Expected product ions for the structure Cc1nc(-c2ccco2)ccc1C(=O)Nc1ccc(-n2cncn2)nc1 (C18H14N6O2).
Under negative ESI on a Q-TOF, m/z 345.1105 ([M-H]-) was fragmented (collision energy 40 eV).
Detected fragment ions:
# MAJOR (>30%)
158.062, 159.031, 186.042, 345.112
# MODERATE (5-30%)
118.042, 130.067, 144.021, 158.036, 160.062
# MINOR (<5%)
91.031, 92.025
Collision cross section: 186.4
